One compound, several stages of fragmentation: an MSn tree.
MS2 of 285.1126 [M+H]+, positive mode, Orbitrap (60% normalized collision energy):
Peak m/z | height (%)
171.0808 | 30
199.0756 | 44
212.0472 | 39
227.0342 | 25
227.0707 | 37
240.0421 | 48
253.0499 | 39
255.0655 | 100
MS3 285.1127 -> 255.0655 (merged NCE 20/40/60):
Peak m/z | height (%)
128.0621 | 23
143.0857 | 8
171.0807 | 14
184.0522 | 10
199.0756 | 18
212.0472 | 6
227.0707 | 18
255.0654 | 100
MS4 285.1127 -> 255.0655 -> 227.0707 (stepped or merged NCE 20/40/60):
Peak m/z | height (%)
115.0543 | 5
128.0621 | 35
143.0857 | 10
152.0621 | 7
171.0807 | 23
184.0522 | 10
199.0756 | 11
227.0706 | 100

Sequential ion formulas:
C17H17O4+ -(C2H6)-> C15H11O4+ -(CO)-> C14H11O3+
{"formula": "C17H16O4", "name": "Benahorin", "smiles": "C=CC(C)(C)c1c2ccoc2c(OC)c2oc(=O)ccc12"}
